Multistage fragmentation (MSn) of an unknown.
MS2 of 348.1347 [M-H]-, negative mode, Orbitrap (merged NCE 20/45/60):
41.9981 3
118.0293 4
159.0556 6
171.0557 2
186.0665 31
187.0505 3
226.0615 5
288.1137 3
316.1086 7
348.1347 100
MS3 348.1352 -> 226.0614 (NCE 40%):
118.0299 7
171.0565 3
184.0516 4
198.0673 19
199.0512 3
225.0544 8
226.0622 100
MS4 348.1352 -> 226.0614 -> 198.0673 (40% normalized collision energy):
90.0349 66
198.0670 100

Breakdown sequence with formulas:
C20H18N3O3- -(C8H10O)-> C12H8N3O2- -(CO)-> C11H8N3O-
FORMULA	C20H19N3O3
SMILES	COc1ccccc1CCC(=O)Nc1cnc(-c2cccc(O)c2)nc1
